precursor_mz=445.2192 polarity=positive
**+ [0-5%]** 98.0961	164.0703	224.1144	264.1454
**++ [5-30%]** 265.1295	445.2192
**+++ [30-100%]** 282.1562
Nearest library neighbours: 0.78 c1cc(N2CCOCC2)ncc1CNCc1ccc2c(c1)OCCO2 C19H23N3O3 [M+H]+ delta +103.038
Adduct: [M+H]+
Molecule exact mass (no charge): 444.2121
So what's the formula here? C21H28N6O5
Top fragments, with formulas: 282.1562 C12H20N5O3+, 265.1295 C12H17N4O3+
Structural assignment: CCC(NC(=O)Nc1cnn(CC(=O)N2CC(C)OC(C)C2)c1)c1cccc([N+](=O)[O-])c1
Instrument: Orbitrap ID-X
Energy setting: 20% (normalized)
